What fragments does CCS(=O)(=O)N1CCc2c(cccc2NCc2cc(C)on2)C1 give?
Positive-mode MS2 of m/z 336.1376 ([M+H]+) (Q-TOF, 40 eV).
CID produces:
{214.1101, 23%} | {213.1030, 21%} | {183.0940, 28%} | {182.0958, 43%} | {171.0921, 49%} | {167.0736, 24%} | {159.0923, 100%} | {146.0841, 68%} | {145.0764, 35%} | {144.0751, 44%} | {132.0814, 60%} | {130.0655, 19%} | {119.0736, 20%}
CCS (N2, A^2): 173.8
